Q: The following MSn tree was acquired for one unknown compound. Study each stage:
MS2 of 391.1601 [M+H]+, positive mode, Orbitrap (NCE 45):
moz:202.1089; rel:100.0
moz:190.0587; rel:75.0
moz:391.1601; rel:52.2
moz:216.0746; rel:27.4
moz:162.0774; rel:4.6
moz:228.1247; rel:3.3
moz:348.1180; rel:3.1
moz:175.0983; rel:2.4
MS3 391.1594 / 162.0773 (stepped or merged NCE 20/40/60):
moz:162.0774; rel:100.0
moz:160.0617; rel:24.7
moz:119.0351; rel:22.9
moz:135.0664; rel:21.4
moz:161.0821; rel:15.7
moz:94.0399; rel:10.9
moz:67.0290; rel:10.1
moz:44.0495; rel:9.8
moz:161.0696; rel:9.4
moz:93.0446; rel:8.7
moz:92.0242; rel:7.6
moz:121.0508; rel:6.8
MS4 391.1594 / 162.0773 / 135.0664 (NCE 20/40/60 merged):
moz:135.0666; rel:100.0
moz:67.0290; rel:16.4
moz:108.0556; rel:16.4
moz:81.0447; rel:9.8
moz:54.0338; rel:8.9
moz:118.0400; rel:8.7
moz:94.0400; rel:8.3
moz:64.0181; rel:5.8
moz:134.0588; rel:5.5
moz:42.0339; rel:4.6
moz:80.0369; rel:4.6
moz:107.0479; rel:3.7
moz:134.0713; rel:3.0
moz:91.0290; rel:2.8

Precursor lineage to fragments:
C17H18F3N8+, minus C10H10F3N3 gives C7H8N5+, minus CHN gives C6H7N4+
FORMULA: C17H17F3N8
SMILES: FC(F)(F)c1ccnc(N2CCN(c3ncnc4c3ncn4C3CC3)CC2)n1
NAME: 9-cyclopropyl-6-{4-[4-(trifluoromethyl)pyrimidin-2-yl]piperazin-1-yl}-9H-purine
